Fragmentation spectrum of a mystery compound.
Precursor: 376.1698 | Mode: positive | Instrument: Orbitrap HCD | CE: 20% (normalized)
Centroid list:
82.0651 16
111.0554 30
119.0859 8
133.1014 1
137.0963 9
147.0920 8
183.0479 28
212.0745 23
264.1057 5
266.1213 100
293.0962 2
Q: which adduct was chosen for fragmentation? [M+H]+. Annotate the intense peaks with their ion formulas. 266.1213 C14H20NO2S+; 183.0479 C9H11O2S+; 111.0554 C5H7N2O+. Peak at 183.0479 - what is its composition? C9H11O2S+. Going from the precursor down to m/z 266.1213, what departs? C5H6N2O. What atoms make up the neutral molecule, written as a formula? C19H25N3O3S. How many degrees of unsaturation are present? 9. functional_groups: sulfonamide; benzene ring; piperidine; pyrimidine. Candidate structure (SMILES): Cc1cnc(OC2CCN(S(=O)(=O)c3c(C)cc(C)cc3C)CC2)nc1.
